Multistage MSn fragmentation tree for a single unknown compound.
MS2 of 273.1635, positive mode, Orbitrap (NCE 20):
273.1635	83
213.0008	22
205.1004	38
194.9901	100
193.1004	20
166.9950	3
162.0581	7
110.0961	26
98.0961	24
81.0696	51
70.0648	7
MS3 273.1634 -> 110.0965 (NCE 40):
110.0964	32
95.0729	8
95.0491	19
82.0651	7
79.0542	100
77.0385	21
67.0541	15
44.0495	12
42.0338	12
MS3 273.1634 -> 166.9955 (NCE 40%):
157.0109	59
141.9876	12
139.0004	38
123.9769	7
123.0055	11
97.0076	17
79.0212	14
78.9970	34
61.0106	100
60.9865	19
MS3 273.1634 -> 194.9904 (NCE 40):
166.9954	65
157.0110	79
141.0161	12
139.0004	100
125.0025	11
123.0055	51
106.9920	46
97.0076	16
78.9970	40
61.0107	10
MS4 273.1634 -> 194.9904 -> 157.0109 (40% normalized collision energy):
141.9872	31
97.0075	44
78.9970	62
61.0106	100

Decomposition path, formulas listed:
C13H25N2O2S+ -(C6H13NO2S)-> C7H12N+
Adduct: [M+H-H2O]+
Formula: C13H26N2O3S
Smiles: CC1CCN(S(=O)(=O)N(C)CC2(O)CCCC2)CC1
